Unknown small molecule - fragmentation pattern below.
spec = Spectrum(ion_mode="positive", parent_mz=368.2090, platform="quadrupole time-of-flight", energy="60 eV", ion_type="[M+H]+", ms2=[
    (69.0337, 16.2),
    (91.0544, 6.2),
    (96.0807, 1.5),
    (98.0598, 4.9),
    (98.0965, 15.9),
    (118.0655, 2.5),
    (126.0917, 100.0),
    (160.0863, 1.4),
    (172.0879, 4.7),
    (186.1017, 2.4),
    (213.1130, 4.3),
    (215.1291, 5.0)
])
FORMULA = C20H25N5O2
SMILES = c1cccc(Cc2nnc3n2CCN(C(=O)C(CC)N2CCCC2=O)C3)c1
